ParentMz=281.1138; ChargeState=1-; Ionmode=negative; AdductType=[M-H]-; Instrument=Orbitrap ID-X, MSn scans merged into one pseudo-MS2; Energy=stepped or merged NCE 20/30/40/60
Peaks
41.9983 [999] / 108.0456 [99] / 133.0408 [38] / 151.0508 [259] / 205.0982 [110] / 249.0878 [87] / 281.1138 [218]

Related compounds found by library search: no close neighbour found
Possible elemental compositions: C16H23ClS (+0.6 ppm), C13H18N2O5 (-1.8 ppm), C13H24ClFOS (-3.4 ppm), C13H21ClF2O2 (+4.5 ppm), C14H22N2S2 (-4.8 ppm); 11 CHNOPSFCl formulas within 5 ppm
Proposed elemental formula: C13H18N2O5
Exercise: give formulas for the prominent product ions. 249.0878 C12H13N2O4-, 205.0982 C11H13N2O2-, 151.0508 C7H7N2O2-, 133.0408 C7H5N2O-, 108.0456 C6H6NO-, 41.9983 CNO-
Telltale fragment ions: 41.9983 = cyanate
Annotated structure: COCC(C)(CC(=O)O)NC(=O)c1ccc(=O)n(C)c1
